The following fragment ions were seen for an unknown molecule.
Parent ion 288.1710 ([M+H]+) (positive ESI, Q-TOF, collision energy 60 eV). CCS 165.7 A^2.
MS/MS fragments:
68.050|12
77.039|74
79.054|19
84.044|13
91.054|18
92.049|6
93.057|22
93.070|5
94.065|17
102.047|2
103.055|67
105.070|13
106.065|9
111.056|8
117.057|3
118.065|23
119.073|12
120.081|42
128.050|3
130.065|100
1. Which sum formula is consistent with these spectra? C16H21N3O2
2. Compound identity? N-(2-cyano-2-methylethyl)-N-ethyl-N'-(2-ethylphenyl)ethanediamide
3. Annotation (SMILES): CCc1ccccc1NC(=O)C(=O)N(CC)CC(C)C#N
